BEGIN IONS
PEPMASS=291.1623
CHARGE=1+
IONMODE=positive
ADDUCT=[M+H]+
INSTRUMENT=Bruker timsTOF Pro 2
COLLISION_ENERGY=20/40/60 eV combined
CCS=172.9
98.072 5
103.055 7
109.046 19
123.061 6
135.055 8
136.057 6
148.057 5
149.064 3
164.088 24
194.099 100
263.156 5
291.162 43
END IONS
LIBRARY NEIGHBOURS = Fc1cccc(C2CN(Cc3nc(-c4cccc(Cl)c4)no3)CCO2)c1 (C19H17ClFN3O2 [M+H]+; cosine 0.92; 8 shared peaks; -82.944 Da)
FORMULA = C15H19FN4O
FRAGMENTS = 194.099 C11H13FNO+, 164.088 C10H11FN+, 109.046 C7H6F+
SMILES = C1COC(c2cccc(F)c2)CN1Cc1cnnn1CC
